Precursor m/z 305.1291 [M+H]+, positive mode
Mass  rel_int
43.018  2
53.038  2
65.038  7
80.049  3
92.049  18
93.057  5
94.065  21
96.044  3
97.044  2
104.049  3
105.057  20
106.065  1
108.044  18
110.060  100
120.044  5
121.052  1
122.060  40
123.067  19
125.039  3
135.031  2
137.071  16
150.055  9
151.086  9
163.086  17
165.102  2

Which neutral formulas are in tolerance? C11H18ClFN6O (+1.2 ppm), C16H17FN2O3 (-1.6 ppm), C19H16N2O2 (+2.1 ppm), C11H20N4O4S (+4.3 ppm), C11H20F4N2OS (-4.7 ppm); 24 CHNOPSFCl formulas within 5 ppm
Anyone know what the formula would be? C16H17FN2O3
Rings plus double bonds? 9
Write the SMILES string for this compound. c1cc(OCC(=O)N(C)Cc2cccnc2OC)ccc1F
Chemical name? 2-(4-FLUOROPHENOXY)-N-[(2-METHOXYPYRIDIN-3-YL)METHYL]-N-METHYLACETAMIDE
Instrument: Orbitrap ID-X
CE: NCE 60
